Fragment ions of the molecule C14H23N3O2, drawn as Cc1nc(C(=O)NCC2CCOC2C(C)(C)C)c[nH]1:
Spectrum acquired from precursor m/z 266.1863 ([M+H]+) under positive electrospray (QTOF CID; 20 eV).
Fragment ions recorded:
low abundance (up to 5%): 140.144 [C9H18N+]. less abundant (5 to 30%): 126.067 [C5H8N3O+]; 266.187 [C14H24N3O2+]. abundant (over 30%): 109.040 [C5H5N2O+]; 138.066 [C6H8N3O+].
CCS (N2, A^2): 168.6
